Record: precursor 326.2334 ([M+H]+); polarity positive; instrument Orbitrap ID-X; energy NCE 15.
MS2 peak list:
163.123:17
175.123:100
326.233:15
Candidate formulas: C11H31N7O2S (+0.4 ppm), C15H32FNO5 (-1.0 ppm), C19H27N5 (-1.6 ppm), C18H31NO4 (+2.5 ppm), C16H33F2NOS (+3.2 ppm). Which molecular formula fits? C19H27N5. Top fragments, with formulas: 175.123 C11H15N2+, 163.123 C10H15N2+. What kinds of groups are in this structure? pyridine, pyrrolidine, pyrimidine. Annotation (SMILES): Cc1ccc(CNc2nccc(C(C)(C)C)n2)c(N2CCCC2)n1.
